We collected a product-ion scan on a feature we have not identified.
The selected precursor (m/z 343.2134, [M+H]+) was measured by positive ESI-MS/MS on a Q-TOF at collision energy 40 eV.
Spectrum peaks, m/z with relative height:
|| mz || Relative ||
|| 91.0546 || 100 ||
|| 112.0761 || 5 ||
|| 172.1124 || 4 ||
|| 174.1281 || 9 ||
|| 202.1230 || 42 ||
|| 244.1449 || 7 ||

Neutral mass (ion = [M+H]+): 343.2134 - 1.0073 = 342.2061 Da.
33 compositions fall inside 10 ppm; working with C19H26N4O2 (+1.6 ppm; RDBE 9).
Main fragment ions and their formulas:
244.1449 C14H18N3O+, loss of C5H9NO
174.1281 C12H16N+, loss of C7H11N3O2
172.1124 C12H14N+, loss of C7H13N3O2
91.0546 C7H7+, loss of C12H20N4O2; benzyl/tropylium
Fragments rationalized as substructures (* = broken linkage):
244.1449 *c1noc(C2CCN(Cc3ccccc3)CC2)n1
174.1281 *C1CCN(Cc2ccccc2)CC1
172.1124 *C1CCN(Cc2ccccc2)CC1
91.0546 *Cc1ccccc1
Taken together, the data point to N-{2-[5-(1-benzylpiperidin-4-yl)-1,2,4-oxadiazol-3-yl]propan-2-yl}acetamide (C19H26N4O2; CC(=O)NC(C)(C)c1noc(C2CCN(Cc3ccccc3)CC2)n1).
